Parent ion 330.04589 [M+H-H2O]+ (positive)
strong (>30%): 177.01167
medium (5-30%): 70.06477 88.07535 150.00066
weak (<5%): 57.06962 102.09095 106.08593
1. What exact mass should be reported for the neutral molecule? 347.0495
2. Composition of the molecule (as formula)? C16H14ClN3O2S
3. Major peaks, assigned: 177.01167 C8H5N2OS+
4. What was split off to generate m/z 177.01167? C8H8ClN
5. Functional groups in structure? amide, alcohol, benzene ring, thiophene, pyrazole, aryl chloride
6. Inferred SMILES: O=C(NCC(O)c1cccc(Cl)c1)c1cn[nH]c1-c1ccsc1
7. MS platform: Orbitrap ID-X
8. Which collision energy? NCE 45
